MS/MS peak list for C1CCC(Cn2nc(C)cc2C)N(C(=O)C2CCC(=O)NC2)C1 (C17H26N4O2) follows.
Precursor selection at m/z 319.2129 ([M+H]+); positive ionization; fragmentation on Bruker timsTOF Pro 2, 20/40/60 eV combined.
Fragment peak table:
98.097:10 C6H12N+ / 152.108:69 C9H14NO+ / 223.146:100 C12H19N2O2+ / 319.213:17 C17H27N4O2+
Collision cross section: 172.2
